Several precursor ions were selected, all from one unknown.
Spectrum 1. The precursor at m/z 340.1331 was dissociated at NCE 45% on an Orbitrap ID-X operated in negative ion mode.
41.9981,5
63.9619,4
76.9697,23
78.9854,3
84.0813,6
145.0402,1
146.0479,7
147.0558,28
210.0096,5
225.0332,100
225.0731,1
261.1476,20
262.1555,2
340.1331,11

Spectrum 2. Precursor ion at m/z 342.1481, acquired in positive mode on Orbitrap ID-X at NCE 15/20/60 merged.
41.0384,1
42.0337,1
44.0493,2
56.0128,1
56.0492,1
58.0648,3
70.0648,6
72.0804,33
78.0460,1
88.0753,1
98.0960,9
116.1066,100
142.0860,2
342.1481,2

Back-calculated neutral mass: 341.1404 from 340.1331 as [M-H]-, 341.1408 from 342.1481 as [M+H]+.
Give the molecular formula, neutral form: C15H23N3O4S. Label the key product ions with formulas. from the [M+H]+ precursor, 116.1066 C6H14NO+, 98.0960 C6H12N+, 72.0804 C4H10N+, 70.0648 C4H8N+. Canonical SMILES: CC1CN(C(=O)NCc2cccc(NS(C)(=O)=O)c2)CCCO1.
